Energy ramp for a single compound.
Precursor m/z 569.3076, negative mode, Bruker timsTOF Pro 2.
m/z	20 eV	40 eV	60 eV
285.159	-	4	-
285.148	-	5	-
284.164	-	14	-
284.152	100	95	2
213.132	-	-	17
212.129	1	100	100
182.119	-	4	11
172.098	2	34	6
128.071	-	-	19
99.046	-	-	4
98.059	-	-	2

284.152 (C14H22NO5-) is most intense at low collision energy but is overtaken by 212.129 (C11H18NO3-) at high collision energy.
Adduct	[2M-H]-
Fragments	284.152 C14H22NO5-, 212.129 C11H18NO3-, 182.119 C10H16NO2-, 172.098 C8H14NO3-, 128.071 C6H10NO2-
Formula	C14H23NO5
Smiles	O=C(O)CCN(CC1CCCO1)C(=O)C1CCCOC1
